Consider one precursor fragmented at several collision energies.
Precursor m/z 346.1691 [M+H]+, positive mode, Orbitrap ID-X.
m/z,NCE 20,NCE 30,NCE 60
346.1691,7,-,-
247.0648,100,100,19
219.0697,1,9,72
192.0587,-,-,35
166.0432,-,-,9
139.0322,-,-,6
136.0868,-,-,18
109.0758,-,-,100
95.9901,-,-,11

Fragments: 247.0648 C11H11N4OS+, 219.0697 C10H11N4S+, 192.0587 C9H10N3S+, 95.9901 C4H2NS+
Formula: C17H23N5OS
Smiles: Cc1cc(C)n(-c2cc(SCC(=O)NC3CCCCC3)ncn2)n1
